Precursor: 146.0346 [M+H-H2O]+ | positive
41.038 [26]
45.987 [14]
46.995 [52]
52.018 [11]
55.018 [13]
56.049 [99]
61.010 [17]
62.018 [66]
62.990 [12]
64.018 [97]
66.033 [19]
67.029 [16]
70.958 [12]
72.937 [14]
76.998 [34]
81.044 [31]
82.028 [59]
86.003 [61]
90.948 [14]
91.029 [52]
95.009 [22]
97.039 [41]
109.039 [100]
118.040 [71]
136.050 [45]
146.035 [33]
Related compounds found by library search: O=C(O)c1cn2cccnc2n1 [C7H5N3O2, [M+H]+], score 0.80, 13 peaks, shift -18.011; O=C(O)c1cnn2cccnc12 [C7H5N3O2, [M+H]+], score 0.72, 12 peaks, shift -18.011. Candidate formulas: C7H5N3O2 (-1.8 ppm). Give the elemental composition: C7H5N3O2. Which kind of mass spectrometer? Orbitrap ID-X. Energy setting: 45% (normalized).
